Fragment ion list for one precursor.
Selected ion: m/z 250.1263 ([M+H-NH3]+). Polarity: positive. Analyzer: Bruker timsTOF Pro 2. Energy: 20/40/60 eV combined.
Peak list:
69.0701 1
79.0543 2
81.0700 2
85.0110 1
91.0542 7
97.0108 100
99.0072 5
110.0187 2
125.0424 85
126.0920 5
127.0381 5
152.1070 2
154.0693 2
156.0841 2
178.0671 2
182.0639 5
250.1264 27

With [M+H-NH3]+ as the ion type, we get M = 250.1263 + 16.0193 = 266.1456.
Taking C14H22N2OS from the 15 candidates at 10 ppm (+1.1 ppm error, RDBE 5).
Interpreting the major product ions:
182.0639 C9H12NOS+, loss of C5H8
126.0920 C7H12NO+, loss of C7H8S
125.0424 C7H9S+, loss of C7H11NO
97.0108 C5H5S+, loss of C9H15NO
Suggested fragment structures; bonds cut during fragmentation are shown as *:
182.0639 *C(=O)N(C)C(C)Cc1cccs1
126.0920 *N(C)C(=O)CC1(*)CCC1
125.0424 *C(C)Cc1cccs1
97.0108 *Cc1cccs1
Our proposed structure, CC(Cc1cccs1)N(C)C(=O)CC1(N)CCC1, matches the formula C14H22N2OS.
